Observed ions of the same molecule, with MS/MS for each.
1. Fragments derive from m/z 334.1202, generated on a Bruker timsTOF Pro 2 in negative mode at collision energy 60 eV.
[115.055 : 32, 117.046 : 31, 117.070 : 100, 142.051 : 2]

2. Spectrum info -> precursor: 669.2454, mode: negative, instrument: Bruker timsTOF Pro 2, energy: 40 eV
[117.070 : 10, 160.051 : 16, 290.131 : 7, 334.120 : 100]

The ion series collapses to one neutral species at 335.1275 from 334.1202 as [M-H]-; 335.1263 from 669.2454 as [2M-H]-.
Question: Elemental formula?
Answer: C19H17N3O3
Question: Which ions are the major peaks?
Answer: from the [M-H]- precursor, 117.070 C9H9-, 117.046 C7H5N2-, 115.055 C9H7-
Question: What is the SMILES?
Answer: O=C(O)C1CN(C(=O)c2cnn3ccccc23)CC1c1ccccc1
